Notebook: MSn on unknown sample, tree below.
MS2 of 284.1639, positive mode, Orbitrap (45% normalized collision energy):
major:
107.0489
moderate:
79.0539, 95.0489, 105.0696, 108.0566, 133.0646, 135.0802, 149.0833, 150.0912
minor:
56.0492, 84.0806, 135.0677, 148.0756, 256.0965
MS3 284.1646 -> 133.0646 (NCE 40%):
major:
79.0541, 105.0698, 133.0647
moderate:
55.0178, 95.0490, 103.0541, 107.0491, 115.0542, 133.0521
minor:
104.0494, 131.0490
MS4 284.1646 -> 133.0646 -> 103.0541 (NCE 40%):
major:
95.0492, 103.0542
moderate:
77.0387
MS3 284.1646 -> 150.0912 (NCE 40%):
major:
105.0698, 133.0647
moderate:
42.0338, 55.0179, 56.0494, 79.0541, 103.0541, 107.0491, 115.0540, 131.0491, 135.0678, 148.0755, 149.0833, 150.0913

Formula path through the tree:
C18H22NO2+ -(C9H13NO)-> C9H9O+ -(CH2O)-> C8H7+
C18H22NO2+ -(C9H10O)-> C9H12NO+
What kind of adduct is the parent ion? [M+H-H2O]+
Neutral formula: C18H23NO3
What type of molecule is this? Benzene and substituted derivatives / Phenylpropanes
Output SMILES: CC(COc1ccccc1)NC(C)C(O)c1ccc(O)cc1
Assigned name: isoxsuprine
